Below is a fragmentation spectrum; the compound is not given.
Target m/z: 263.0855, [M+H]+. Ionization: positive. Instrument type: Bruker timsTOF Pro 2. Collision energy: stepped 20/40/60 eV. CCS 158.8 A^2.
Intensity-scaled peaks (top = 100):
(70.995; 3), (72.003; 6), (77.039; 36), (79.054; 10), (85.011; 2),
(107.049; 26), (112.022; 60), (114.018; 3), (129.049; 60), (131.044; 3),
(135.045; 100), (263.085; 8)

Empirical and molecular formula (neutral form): C13H14N2O2S. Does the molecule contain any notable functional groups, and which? amide; phenol; benzene ring; thiazole. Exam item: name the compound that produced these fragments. 2-hydroxy-5-methyl-N-[(4-methyl-1,3-thiazol-2-yl)methyl]benzamide. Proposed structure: Cc1ccc(O)c(C(=O)NCc2nc(C)cs2)c1.
